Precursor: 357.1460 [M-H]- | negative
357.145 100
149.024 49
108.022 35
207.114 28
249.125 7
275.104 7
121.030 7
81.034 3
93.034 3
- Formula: C19H22N2O5
- Structure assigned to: N-{1-[2-(2-hydroxyphenoxy)acetyl]piperidin-4-yl}-2-methylfuran-3-carboxamide
- Inferred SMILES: Cc1occc1C(=O)NC1CCN(C(=O)COc2ccccc2O)CC1
- Instrument: Bruker timsTOF Pro 2
- Collision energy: stepped 20/40/60 eV
- Collision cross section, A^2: 183.0
